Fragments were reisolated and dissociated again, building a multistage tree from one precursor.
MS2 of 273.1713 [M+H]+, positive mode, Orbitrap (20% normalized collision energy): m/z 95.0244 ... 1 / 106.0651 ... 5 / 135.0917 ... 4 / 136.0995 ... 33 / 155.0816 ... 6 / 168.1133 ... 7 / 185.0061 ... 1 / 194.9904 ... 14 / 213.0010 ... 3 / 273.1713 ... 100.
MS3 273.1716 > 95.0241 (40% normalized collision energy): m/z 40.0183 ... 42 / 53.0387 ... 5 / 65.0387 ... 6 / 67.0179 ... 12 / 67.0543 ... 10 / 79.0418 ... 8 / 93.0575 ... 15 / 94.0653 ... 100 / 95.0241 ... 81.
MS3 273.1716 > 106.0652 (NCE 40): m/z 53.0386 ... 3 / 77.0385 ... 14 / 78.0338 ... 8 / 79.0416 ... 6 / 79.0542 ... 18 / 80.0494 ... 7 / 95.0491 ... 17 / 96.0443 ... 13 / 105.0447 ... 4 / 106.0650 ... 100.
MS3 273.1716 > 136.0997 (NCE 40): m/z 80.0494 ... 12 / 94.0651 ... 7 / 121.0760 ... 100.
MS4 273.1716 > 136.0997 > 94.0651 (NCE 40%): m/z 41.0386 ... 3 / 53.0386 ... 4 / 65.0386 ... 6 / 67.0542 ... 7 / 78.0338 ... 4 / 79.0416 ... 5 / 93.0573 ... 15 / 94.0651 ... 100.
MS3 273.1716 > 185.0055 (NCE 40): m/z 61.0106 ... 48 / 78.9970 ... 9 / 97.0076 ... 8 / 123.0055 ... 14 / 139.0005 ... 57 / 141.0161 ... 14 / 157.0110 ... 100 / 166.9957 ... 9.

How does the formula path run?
C15H21N4O+ -(C11H18N2)-> C4H3N2O+
C15H21N4O+ -(C8H13N3O)-> C7H8N+
C15H21N4O+ -(C7H9N2O)-> C8H12N2+ -(C2H4N)-> C6H8N+
Formula: C15H20N4O
Smiles: CC(c1ccncc1)N(C)C(=O)c1ccn(C(C)C)n1
